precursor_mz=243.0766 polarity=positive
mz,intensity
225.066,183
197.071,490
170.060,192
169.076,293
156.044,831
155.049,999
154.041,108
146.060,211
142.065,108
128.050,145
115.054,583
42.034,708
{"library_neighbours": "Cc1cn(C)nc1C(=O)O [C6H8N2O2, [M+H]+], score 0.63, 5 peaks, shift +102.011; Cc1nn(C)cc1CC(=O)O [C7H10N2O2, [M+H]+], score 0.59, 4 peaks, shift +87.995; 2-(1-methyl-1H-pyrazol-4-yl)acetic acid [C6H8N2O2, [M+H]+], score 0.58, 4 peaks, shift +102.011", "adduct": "[M+H]+", "candidate_formulas": "C13H10N2O3 (+0.7 ppm), C6H16ClN4O2P (-2.5 ppm), C7H16Cl2N4O (-3.3 ppm), C9H14F3O2P (+4.0 ppm), C8H11ClN6O (+4.3 ppm); 10 CHNOPSFCl formulas within 5 ppm", "formula": "C13H10N2O3", "rdbe": "10", "groups": "carboxylic acid, benzene ring, furan, pyrazole", "smiles": "Cn1cc(C(=O)O)c(-c2coc3ccccc23)n1", "instrument": "Orbitrap ID-X", "collision_energy": "NCE 60"}
